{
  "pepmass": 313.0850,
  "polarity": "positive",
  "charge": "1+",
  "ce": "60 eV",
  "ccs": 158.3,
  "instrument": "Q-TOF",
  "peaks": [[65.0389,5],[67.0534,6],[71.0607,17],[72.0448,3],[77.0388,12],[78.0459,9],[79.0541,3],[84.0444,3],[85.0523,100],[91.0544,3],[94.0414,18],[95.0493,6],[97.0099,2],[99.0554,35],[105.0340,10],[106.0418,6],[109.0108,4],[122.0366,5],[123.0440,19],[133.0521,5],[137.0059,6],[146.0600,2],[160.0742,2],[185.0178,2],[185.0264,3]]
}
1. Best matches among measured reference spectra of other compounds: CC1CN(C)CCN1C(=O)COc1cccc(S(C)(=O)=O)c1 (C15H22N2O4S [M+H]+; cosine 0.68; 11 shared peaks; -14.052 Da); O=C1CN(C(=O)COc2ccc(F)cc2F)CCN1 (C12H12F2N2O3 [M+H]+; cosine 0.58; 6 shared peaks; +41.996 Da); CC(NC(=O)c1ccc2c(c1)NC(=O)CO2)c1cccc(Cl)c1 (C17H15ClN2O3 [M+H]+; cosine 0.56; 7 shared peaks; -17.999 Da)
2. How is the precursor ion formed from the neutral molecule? [M+H]+
3. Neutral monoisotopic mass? 312.0780
4. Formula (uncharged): C13H16N2O5S
5. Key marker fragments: 77.0388 = phenyl
6. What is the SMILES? CS(=O)(=O)c1cccc(OCC(=O)N2CCNC(=O)C2)c1
